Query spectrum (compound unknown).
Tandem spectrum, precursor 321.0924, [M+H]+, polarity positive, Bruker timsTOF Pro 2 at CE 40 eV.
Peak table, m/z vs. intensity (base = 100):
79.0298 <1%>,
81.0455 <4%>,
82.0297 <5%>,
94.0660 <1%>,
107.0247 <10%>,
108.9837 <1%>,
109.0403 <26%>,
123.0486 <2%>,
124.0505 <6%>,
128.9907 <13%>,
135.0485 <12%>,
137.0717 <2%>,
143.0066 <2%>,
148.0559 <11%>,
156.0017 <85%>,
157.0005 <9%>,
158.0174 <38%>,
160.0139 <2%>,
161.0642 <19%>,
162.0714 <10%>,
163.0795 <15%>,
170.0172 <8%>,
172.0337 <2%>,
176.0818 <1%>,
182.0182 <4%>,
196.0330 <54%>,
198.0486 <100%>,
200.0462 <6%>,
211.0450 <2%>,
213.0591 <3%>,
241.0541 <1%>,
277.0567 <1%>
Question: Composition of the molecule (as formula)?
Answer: C15H14ClFN4O
Question: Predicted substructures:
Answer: amide; aniline nitrogen; benzene ring; pyrrolidine; aryl fluoride; aryl chloride
Question: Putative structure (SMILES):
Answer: O=C(NC1CCN(c2ccc(F)c(Cl)c2)C1)c1ccnnc1
